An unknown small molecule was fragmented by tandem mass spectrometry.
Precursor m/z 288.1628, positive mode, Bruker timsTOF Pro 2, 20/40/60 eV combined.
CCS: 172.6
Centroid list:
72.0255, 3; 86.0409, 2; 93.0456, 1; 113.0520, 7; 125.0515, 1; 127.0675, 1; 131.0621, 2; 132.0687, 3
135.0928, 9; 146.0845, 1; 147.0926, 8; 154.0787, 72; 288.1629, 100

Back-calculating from [M+H]+, 288.1628 - 1.0073 yields a neutral mass of 287.1555 Da.
13 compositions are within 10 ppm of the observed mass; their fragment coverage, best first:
C12H19F2N5O -0.8 ppm, 100%
C15H18FN5 +3.1 ppm, 100%
C12H22FN5S -8.6 ppm, 100%
Candidate C15H18FN5 preferred (+3.1 ppm, RDBE 9); candidates such as C12H19F2N5O achieve the same coverage only with more heteroatom kinds.
Identify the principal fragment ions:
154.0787 C7H9FN3+, loss of C8H10N2
147.0926 C9H11N2+, loss of C6H8FN3
135.0928 C8H11N2+, loss of C7H8FN3
113.0520 C5H6FN2+, loss of C10H13N3
Pieces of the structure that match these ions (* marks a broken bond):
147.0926 *CC(C*)c1nc(C)cc(C)n1
This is 4-[3-(4,6-dimethylpyrimidin-2-yl)azetidin-1-yl]-5-fluoro-2,6-dimethylpyrimidine (C15H18FN5): Fc1c(C)nc(C)nc1N1CC(c2nc(C)cc(C)n2)C1
